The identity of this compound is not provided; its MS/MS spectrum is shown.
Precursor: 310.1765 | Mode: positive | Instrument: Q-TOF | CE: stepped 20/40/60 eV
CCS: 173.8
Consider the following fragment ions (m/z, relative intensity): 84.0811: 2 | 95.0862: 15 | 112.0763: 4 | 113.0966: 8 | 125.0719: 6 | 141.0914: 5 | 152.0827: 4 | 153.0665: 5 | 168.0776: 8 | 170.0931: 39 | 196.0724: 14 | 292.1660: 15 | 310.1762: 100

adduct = [M+H]+
formula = C15H23N3O4
groups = amide, piperidine
smiles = CCC1OCCCC1C(=O)N1CCC(c2n[nH]c(=O)o2)CC1
